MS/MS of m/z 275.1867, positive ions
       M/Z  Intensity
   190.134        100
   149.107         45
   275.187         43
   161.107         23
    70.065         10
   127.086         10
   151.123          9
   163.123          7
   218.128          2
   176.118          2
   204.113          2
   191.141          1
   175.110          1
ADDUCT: [M+H]+
CANDIDATE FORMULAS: C15H22N4O (+0.2 ppm), C15H30S2 (+1.9 ppm), C12H23FN4O2 (-3.9 ppm), C10H22F4N4 (+5.0 ppm)
FORMULA: C15H22N4O
SMILES: C1CN(CC(=O)NCC=C)Cc2c1ccnc2N(C)C
INSTRUMENT: Orbitrap ID-X
COLLISION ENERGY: NCE 30
